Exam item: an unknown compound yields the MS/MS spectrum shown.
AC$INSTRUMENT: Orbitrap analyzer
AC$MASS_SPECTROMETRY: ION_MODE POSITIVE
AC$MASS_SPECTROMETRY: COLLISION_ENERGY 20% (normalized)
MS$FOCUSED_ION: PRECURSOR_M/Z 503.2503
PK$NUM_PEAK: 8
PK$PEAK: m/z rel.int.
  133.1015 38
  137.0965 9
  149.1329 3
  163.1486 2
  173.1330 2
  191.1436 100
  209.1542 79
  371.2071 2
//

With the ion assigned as [M+H]+, the free molecule has mass 503.2503 - 1.0073 = 502.2430.
119 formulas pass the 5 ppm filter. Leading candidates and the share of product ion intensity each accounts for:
C31H32F2N2O2 -0.3 ppm, 100%
C21H30F4N8O2 +0.5 ppm, 100%
C25H34N4O7 +0.5 ppm, 100%
C26H38N4O2S2 -1.2 ppm, 100%
C24H38O11 +3.2 ppm, 100%
Tied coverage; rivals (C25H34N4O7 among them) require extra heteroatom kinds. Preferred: C24H38O11, +3.2 ppm, RDBE 6.
Identify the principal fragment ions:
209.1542 C13H21O2+, loss of C11H18O9
191.1436 C13H19O+, loss of C11H20O10
149.1329 C11H17+, loss of C13H22O11
137.0965 C9H13O+, loss of C15H26O10
133.1015 C10H13+, loss of C14H26O11
Cleavage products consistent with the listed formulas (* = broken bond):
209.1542 *OC(C)C=CC1C(C)=CC(=O)CC1(C)C
191.1436 *C(C)C=CC1C(C)=CC(=O)CC1(C)C
137.0965 *C1C(C)=CC(=O)CC1(C)C
Pathway, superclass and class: Terpenoids > Apocarotenoids > Megastigmanes
Primary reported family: Rosaceae
The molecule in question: Eriojaposide A (C24H38O11), SMILES CC1=CC(=O)CC(C)(C)C1C=CC(C)OC1OC(COC2OCC(O)C(O)C2O)C(O)C(O)C1O.
